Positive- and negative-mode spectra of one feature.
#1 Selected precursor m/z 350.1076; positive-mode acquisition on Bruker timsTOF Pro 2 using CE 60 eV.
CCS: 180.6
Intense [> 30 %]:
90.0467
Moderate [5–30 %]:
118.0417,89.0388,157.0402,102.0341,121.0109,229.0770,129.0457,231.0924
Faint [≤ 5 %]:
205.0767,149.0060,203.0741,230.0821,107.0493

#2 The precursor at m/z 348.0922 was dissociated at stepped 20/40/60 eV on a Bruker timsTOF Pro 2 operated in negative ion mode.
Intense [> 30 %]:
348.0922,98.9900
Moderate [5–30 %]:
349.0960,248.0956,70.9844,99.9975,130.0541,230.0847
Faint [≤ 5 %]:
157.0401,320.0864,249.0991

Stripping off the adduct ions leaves 349.1003 from 350.1076 as [M+H]+; 349.0995 from 348.0922 as [M-H]-.
Empirical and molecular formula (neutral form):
C18H15N5OS
Which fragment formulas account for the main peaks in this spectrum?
from the [M+H]+ precursor, 157.0402 C9H5N2O+; 121.0109 C7H5S+; 102.0341 C7H4N+; 90.0467 C7H6+; 89.0388 C7H5+
Top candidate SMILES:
C(=O)(Nc1cc(C#N)ccc1C)c1ccc(CSc2nnc[nH]2)cc1
